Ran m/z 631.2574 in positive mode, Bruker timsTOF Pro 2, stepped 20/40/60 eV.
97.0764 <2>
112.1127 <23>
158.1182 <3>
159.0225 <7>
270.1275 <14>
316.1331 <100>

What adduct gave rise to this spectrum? [2M+H]+
Best-fit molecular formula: C13H21N3O4S
functional_groups: carboxylic acid; sulfonamide; pyrazole
Can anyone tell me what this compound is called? 1-[(3,5-dimethyl-1H-pyrazol-4-yl)sulfonyl]azocane-2-carboxylic acid
Structure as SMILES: Cc1n[nH]c(C)c1S(=O)(=O)N1CCCCCCC1C(=O)O
